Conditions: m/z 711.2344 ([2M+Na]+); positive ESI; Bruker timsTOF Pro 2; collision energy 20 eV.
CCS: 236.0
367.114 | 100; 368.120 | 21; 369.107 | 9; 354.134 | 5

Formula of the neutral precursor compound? C15H24N2O3S2.
